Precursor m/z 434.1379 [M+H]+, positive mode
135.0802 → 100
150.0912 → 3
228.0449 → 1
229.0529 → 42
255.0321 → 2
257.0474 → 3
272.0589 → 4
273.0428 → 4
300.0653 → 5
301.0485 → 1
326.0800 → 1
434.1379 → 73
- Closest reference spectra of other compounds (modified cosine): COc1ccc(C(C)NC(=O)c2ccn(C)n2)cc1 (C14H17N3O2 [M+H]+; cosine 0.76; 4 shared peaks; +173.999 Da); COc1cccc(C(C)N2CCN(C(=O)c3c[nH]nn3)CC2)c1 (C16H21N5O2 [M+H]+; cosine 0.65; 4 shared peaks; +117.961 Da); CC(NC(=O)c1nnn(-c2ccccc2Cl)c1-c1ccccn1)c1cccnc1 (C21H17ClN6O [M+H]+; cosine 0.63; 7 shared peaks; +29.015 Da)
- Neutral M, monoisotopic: 433.1306
- Possible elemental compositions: C23H20ClN5O2 (+0.2 ppm), C16H25ClF4N3O2P (-0.6 ppm), C15H24ClN7O4S (+1.7 ppm), C15H23F4N3O5S (+2.7 ppm), C18H28NO7PS (-4.1 ppm); 104 CHNOPSFCl formulas within 5 ppm
- Formula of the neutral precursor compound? C23H20ClN5O2
- Neutral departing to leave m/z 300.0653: C9H10O
- Structure, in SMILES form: COc1ccc(C(C)NC(=O)c2nnn(-c3ccc(Cl)cc3)c2-c2cccnc2)cc1
- Give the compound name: 1-(4-chlorophenyl)-N-[1-(4-methoxyphenyl)ethyl]-5-(pyridin-3-yl)-1H-1,2,3-triazole-4-carboxamide
- Instrument: Orbitrap ID-X
- Which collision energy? NCE 20
